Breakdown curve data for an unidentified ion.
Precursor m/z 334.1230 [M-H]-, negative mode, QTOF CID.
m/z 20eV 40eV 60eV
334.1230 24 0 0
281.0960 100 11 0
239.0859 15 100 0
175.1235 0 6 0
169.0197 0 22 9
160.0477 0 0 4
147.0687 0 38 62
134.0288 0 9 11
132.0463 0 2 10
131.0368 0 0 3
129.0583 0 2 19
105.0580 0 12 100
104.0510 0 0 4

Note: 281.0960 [C13H17N2O3S-] is the top peak at low CE, replaced by 105.0580 [C7H7N-] once the energy is high.
What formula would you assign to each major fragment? 281.0960 C13H17N2O3S-; 239.0859 C11H15N2O2S-; 169.0197 C7H7NO2S-; 147.0687 C9H9NO-; 134.0288 C4H8NO2S-; 132.0463 C8H6NO-; 129.0583 C9H7N-; 105.0580 C7H7N-
MolecularFormula: C16H21N3O3S
2D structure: CC(=O)Nc1cc(S(=O)(=O)N(CCC#N)CC2CC2)ccc1C
